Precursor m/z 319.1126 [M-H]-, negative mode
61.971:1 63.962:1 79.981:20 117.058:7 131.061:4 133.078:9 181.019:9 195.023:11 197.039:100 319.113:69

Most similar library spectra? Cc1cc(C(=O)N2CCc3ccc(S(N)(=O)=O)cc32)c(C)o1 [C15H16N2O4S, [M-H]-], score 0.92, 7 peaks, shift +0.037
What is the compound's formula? C16H20N2O3S
Precursor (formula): C16H19N2O3S-
What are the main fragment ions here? 197.039 C8H9N2O2S-, 195.023 C8H7N2O2S-, 181.019 C8H7NO2S-, 117.058 C8H7N-, 79.981 H2NO2S-
Which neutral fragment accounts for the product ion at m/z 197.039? C8H10O
Structure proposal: NS(=O)(=O)c1ccc2c(c1)N(C(=O)CC1=CCCCC1)CC2
Instrument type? Bruker timsTOF Pro 2
Which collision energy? 20/40/60 eV combined
Collision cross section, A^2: 175.2
